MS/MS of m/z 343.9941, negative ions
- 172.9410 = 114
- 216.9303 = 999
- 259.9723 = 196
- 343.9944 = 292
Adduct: [M-H]-
Formula: C13H13BrFNO4
Smiles: O=C(O)CC1CN(C(=O)c2ccc(Br)c(F)c2)CCO1
Instrument: Bruker timsTOF Pro 2
Collision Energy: 20 eV
Ccs: 169.2
